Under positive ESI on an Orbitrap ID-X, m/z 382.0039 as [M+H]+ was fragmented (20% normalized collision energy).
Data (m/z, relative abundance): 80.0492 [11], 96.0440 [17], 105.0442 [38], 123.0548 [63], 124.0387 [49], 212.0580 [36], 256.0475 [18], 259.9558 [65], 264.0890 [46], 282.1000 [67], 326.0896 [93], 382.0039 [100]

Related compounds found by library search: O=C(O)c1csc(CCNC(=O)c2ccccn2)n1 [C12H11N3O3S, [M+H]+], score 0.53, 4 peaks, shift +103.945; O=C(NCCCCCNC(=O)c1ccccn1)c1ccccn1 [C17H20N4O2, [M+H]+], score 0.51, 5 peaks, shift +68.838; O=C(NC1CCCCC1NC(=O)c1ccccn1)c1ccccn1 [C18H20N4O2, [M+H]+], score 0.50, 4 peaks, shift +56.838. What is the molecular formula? C14H12IN3O2. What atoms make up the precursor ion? C14H13IN3O2+. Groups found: amide; methoxy; benzene ring; pyridine. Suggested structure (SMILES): O(C)c1ccc(C=NNC(=O)c2ccccn2)cc1I.
